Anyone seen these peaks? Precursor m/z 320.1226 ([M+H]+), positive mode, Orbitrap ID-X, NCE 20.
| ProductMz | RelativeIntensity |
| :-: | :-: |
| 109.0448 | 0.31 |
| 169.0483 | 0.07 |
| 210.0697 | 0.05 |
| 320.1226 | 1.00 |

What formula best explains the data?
C16H18FN3OS
Candidate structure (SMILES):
Cc1cc(=O)n(Cc2cccc(F)c2)c(N2CCSCC2)n1
